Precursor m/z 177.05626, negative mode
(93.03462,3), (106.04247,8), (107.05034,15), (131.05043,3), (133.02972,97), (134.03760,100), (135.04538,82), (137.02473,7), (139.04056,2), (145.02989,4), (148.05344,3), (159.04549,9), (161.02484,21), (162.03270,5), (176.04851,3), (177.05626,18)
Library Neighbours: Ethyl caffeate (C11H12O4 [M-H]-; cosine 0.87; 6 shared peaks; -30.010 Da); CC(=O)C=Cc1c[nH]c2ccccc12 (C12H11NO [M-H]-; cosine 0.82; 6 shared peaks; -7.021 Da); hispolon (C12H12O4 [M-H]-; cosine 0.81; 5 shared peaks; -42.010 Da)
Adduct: [M-H]-
Formula: C10H10O3
Fragments: 162.03270 C9H6O3-; 161.02484 C9H5O3-; 159.04549 C10H7O2-; 135.04538 C8H7O2-; 134.03760 C8H6O2-; 133.02972 C8H5O2-; 107.05034 C7H7O-; 106.04247 C7H6O-
Neutral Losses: CH3 (a methyl radical) to 162.03270, H2O (water) to 159.04549
Groups: ketone, phenol, benzene ring
Smiles: CC(=O)C=Cc1ccc(O)c(O)c1
Name: Osmundacetone
Reported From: Inonotus obliquus, Inonotus hispidus
Instrument: Orbitrap ID-X
Collision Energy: NCE 60
